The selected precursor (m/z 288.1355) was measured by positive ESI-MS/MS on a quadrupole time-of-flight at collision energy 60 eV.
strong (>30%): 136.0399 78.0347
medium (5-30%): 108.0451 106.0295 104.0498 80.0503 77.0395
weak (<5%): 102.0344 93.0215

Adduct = [M+H]+
Neutral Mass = 287.1270
Fragments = 136.0399 C7H6NO2+, 108.0451 C6H6NO+, 80.0503 C5H6N+, 78.0347 C5H4N+, 77.0395 C6H5+
Formula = C15H17N3O3
Smiles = COCCc1ccnc(NC(=O)c2cccnc2OC)c1
Name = 2-methoxy-N-[4-(2-methoxyethyl)pyridin-2-yl]pyridine-3-carboxamide
